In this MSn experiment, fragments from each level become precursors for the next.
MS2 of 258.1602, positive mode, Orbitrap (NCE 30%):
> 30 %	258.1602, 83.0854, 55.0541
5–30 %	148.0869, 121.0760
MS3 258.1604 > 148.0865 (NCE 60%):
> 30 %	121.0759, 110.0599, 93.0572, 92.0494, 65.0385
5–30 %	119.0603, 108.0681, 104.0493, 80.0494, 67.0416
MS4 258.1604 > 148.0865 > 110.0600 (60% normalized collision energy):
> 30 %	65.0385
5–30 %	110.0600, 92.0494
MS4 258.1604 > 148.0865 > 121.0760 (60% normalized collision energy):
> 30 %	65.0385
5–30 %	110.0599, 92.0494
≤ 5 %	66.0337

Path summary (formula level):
C15H20N3O+ -(C7H10O)-> C8H10N3+ -(CHN)-> C7H9N2+
1. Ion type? [M+H]+
2. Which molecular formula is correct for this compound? C15H19N3O
3. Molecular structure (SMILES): Cc1cccn2c(NC(=O)C(C)C3CCC3)cnc12
